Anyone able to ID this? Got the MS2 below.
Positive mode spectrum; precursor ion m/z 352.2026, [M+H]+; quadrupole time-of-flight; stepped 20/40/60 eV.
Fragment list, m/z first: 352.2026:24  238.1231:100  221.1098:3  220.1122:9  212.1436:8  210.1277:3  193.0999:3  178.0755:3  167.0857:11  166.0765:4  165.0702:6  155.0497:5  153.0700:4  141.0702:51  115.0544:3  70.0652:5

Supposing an [M+H]+ ion, M works out to 352.2026 - 1.0073 = 351.1953 Da.
Candidate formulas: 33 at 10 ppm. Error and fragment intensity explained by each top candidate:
C21H25N3O2 +1.8 ppm, 94%
C11H23F2N9O2 +3.0 ppm, 68%
C16H26ClN7 +4.3 ppm, 81%
C14H22FN9O +6.2 ppm, 91%
Coverage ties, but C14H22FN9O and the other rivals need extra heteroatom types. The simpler C21H25N3O2 is right (+1.8 ppm; RDBE 11).
My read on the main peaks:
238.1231 C16H16NO+, loss of C5H10N2O
220.1122 C16H14N+, loss of C5H12N2O2
212.1436 C15H18N+, loss of C6H8N2O2
167.0857 C13H11+, loss of C8H15N3O2
141.0702 C11H9+, loss of C10H17N3O2
Suggested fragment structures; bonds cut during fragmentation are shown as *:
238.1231 *C(=O)N1CCCC1Cc1ccc2ccccc2c1
212.1436 *N1CCCC1Cc1ccc2ccccc2c1
167.0857 *CC(*)Cc1ccc2ccccc2c1
141.0702 *Cc1ccc2ccccc2c1
Assigned: N-(1-methyl-2-oxopyrrolidin-3-yl)-2-[(naphthalen-2-yl)methyl]pyrrolidine-1-carboxamide / C21H25N3O2 / CN1CCC(NC(=O)N2CCCC2Cc2ccc3ccccc3c2)C1=O
